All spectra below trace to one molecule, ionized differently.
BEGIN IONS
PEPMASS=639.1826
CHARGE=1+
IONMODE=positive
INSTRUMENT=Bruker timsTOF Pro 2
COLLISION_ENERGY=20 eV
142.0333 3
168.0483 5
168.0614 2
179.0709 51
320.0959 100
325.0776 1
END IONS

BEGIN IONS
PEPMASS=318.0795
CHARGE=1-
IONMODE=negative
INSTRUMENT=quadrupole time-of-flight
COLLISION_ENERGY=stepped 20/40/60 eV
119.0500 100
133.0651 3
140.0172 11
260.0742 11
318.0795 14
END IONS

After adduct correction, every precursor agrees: 319.0877 from 639.1826 as [2M+H]+, 319.0868 from 318.0795 as [M-H]-.
FORMULA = C16H17NO4S
FRAGMENTS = from the [M-H]- precursor, 260.0742 C14H14NO2S-; 140.0172 C6H6NOS-; 119.0500 C8H7O-
SMILES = CC(NC(=O)Cc1ccsc1)c1ccc(OCC(=O)O)cc1
NAME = 2-(4-{1-[2-(thiophen-3-yl)acetamido]ethyl}phenoxy)acetic acid
